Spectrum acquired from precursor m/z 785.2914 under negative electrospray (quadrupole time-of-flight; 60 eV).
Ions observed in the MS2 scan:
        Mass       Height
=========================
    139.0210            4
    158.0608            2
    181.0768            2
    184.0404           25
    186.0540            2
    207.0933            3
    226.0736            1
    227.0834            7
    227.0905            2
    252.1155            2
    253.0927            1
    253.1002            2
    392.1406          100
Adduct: [2M-H]-
Formula: C22H20FN3O3
Precursor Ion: C44H39F2N6O6-
Groups: amide; benzene ring; pyridine; piperazine; aryl fluoride
Smiles: Cc1c(C(=O)N2CCN(C(=O)c3ccc(F)cc3)CC2)c(O)nc2ccccc12
